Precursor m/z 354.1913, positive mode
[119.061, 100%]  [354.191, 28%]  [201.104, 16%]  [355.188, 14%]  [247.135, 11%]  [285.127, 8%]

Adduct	[M+Na]+
Neutral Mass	331.2008
Candidate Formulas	C15H30N3O3P (-1.2 ppm), C11H27F2N5O4 (-3.1 ppm), C17H25N5O2 (+3.8 ppm), C17H33NOS2 (+5.2 ppm), C12H23F2N9 (-7.2 ppm); 16 CHNOPSFCl formulas within 10 ppm
Formula	C17H25N5O2
Groups	methoxy; secondary amine; tertiary amine; pyridine; morpholine; pyrazole
Smiles	COc1cccc(CNCC2OCCN(C)C2c2ccnn2C)n1
Instrument	Bruker timsTOF Pro 2
Collision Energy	20 eV
Ccs	195.6
